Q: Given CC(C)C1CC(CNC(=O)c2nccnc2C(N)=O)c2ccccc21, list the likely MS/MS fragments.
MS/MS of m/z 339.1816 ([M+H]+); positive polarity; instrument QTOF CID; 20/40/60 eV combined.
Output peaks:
m=91.0549;h=0.15 m=115.0548;h=0.14 m=117.0705;h=1.00 m=129.0704;h=0.03 m=131.0861;h=0.30 m=150.0305;h=0.05 m=173.1334;h=0.17 m=322.1557;h=0.53 m=339.1820;h=0.20
Collision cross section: 177.8
